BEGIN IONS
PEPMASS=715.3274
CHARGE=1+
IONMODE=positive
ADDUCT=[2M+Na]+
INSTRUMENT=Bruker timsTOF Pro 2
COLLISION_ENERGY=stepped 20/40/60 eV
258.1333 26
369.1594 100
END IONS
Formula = C19H23FN2O3
Rdbe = 9
